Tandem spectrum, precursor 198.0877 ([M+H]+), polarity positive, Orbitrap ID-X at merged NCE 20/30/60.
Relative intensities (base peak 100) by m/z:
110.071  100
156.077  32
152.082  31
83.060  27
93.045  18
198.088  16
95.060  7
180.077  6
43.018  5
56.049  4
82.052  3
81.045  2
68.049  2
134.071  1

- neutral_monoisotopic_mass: 197.0800
- Composition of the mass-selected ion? C8H12N3O3+
- Major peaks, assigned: 156.077 C6H10N3O2+, 152.082 C7H10N3O+, 110.071 C5H8N3+
- In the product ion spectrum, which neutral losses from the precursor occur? C2H2O (ketene) to 156.077, CH2O2 (formic acid (or H2O + CO)) to 152.082
- Are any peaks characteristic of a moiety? 110.071 = histidine immonium
- Molecular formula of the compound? C8H11N3O3
- Compound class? Amino acids, peptides, and analogues
- Biosynthetic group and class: Amino acids and Peptides / Small peptides / Dipeptides
- Candidate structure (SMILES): CC(=O)NC(Cc1cnc[nH]1)C(=O)O
- Name: N-Acetyl-L-histidine
